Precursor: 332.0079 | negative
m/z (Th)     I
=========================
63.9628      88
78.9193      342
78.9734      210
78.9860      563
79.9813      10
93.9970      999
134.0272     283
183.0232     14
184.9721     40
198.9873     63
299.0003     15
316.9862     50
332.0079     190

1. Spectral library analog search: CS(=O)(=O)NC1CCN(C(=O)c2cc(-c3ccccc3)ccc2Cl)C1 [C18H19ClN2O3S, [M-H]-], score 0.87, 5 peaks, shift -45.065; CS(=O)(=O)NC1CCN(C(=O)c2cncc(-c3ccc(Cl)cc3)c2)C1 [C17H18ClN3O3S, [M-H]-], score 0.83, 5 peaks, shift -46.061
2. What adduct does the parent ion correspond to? [M-H]-
3. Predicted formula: C11H16BrN3O2S
4. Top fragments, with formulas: 316.9862 C10H12BrN3O2S-; 198.9873 C7H8BrN2-; 134.0272 C4H8NO2S-; 93.9970 CH4NO2S-; 78.9860 CH3O2S-; 78.9734 HNO2S-; 78.9193 Br-; 63.9628 O2S-
5. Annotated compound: N-[1-(5-bromo-6-methylpyridin-2-yl)pyrrolidin-3-yl]methanesulfonamide
6. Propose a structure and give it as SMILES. Cc1nc(N2CCC(NS(C)(=O)=O)C2)ccc1Br
7. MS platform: Bruker timsTOF Pro 2
8. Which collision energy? 40 eV
9. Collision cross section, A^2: 172.6
